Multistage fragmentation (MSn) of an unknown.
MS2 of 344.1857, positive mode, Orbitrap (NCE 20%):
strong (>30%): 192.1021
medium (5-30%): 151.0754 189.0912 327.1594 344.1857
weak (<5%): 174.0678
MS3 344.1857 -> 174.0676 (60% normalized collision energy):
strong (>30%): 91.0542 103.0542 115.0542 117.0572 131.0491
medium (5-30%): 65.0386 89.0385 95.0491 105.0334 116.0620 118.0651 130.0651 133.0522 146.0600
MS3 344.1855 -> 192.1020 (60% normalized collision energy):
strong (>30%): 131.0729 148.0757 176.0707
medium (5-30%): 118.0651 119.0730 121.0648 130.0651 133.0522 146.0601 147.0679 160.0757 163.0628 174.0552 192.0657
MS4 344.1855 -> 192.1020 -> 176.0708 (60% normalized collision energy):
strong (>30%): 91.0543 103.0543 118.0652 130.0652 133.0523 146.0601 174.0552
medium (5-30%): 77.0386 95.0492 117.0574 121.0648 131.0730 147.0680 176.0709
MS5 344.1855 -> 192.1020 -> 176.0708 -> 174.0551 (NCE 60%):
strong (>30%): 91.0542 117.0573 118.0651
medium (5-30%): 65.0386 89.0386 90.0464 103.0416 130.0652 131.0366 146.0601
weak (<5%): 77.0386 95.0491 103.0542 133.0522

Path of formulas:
C20H26NO4+ -(C9H16NO2)-> C11H10O2+
C20H26NO4+ -(C9H12O2)-> C11H14NO2+ -(CH4)-> C10H10NO2+ -(H2)-> C10H8NO2+
Adduct: [M+H]+
Formula: C20H25NO4
Class: Isoquinolines and derivatives / Benzylisoquinolines
Smiles: COc1ccc(CC2NCCc3cc(OC)c(OC)cc32)cc1OC
Name: Tetrahydropapaverine
